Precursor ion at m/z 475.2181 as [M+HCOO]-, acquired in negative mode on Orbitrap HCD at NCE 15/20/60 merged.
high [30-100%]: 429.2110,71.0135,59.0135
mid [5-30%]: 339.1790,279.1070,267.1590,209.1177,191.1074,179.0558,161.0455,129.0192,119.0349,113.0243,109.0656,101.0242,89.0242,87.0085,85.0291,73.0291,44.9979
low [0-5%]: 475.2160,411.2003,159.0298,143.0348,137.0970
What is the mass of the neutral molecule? 430.2203. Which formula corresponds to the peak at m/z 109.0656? C7H9O-. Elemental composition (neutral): C21H34O9. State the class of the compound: Prenol lipids / Terpene glycosides. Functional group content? ketone, alcohol, glycoside. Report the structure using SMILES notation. CC1=C2CC(O)(C(C)(C)O)C(OC3OC(CO)C(O)C(O)C3O)CC(C)C2CC1=O. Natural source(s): Gardenia jasminoides.
